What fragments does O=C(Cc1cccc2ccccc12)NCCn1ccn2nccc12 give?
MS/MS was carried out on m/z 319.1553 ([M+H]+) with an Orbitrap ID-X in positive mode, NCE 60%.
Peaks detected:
ABUNDANT (30-100%): m/z 141.0696 [C11H9+]
LESS ABUNDANT (5-30%): m/z 81.0444,108.0553 [C5H6N3+],122.0710 [C6H8N3+],212.1071 [C14H14NO+]
LOW ABUNDANCE (0-5%): m/z 44.0493 [C2H6N+],151.0976 [C7H11N4+]
